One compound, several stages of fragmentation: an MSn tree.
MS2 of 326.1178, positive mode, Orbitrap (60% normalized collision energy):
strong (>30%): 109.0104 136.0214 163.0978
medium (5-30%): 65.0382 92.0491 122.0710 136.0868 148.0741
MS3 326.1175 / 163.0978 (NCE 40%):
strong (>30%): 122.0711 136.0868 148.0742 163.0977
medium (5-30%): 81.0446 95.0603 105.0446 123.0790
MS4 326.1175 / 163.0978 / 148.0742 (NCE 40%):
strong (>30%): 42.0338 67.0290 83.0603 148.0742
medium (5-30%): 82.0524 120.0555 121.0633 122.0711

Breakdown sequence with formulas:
C15H16N7S+, minus C7H5N3S gives C8H11N4+, minus CH3 gives C7H8N4+
Adduct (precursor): [M+H]+. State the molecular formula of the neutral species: C15H15N7S. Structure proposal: Cc1cc(NCc2cn(-c3cccs3)nn2)n2nc(C)cc2n1.
